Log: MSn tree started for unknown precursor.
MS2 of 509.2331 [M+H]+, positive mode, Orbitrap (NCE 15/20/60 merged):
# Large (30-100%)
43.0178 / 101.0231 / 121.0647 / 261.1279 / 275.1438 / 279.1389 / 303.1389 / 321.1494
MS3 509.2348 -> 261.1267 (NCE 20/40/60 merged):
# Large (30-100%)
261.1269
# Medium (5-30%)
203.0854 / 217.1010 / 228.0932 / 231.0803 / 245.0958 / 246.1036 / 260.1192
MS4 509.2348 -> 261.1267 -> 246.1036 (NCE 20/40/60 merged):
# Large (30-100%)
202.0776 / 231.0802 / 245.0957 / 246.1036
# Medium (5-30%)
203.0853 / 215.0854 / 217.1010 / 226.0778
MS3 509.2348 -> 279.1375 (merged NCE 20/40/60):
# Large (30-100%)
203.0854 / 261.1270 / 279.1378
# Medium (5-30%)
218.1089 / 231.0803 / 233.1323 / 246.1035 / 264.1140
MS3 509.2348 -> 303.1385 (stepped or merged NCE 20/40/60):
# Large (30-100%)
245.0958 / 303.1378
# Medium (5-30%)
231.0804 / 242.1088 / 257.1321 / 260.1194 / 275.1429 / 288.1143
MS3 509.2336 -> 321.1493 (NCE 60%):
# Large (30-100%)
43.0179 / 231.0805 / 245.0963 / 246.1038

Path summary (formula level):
C27H35F2O7+ -(C9H13FO3)-> C18H22FO4+
Q: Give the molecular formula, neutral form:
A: C27H34F2O7
Q: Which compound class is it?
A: Lipids and lipid-like molecules > Steroids and steroid derivatives > Pregnane steroids
Q: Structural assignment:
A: CCCC(=O)OC1(C(=O)COC(C)=O)CCC2C3CC(F)C4=CC(=O)C=CC4(C)C3(F)C(O)CC21C
Q: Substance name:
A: difluprednate
